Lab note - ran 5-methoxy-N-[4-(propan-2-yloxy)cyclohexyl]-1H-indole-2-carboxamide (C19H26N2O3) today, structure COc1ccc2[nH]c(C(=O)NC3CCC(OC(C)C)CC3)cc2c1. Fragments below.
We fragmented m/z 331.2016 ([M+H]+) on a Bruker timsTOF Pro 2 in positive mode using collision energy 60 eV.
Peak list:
77.0390 3 = C6H5+
79.0549 10 = C6H7+
81.0705 16 = C6H9+
89.0392 2
91.0548 4
98.0970 2 = C6H12N+
105.0577 7 = C7H7N+
116.0500 7 = C8H6N+
117.0578 10 = C8H7N+
119.0497 100
131.0372 4 = C8H5NO+
133.0530 32 = C8H7NO+
146.0608 71 = C9H8NO+
148.0768 9 = C9H10NO+
174.0557 28 = C10H8NO2+
